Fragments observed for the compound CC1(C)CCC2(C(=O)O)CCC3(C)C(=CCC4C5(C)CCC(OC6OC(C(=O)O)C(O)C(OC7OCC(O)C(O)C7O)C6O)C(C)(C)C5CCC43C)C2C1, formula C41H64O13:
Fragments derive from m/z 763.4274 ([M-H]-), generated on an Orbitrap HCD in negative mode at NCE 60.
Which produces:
strong (>30%): 59.0132 [C2H3O2-] 71.0131 [C3H3O2-] 75.0080 [C2H3O3-] 85.0288 [C4H5O2-] 89.0237 [C3H5O3-] 95.0131 [C5H3O2-] 99.0080 [C4H3O3-] 113.0236 [C5H5O3-]
medium (5-30%): 83.0131 [C4H3O2-] 111.0080 [C5H3O3-] 139.0029 [C6H3O4-] 455.3520 [C30H47O3-]
